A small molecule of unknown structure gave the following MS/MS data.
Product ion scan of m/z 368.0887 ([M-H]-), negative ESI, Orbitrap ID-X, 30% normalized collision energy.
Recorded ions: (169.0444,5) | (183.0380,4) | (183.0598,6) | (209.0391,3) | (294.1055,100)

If [M-H]- is correct, the neutral compound is 368.0887 + 1.0073 = 369.0960 Da.
Accurate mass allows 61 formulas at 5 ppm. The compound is C16H17F2N3O3S (+0.3 ppm, 9 rings plus double bonds).
Explained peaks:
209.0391 C9H9N2O2S-, loss of C7H7F2NO
183.0598 C8H11N2OS-, loss of C8H5F2NO2
169.0444 C7H9N2OS-, loss of C9H7F2NO2
Substructure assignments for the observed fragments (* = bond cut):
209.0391 *C(=O)CSc1nc(CCC)cc(=O)[nH]1
183.0598 *CSc1nc(CCC)cc(=O)[nH]1
169.0444 *Sc1nc(CCC)cc(=O)[nH]1
Top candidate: MMP-9-IN-1, C16H17F2N3O3S, SMILES CCCc1cc(=O)[nH]c(SCC(=O)Nc2ccc(OC(F)F)cc2)n1
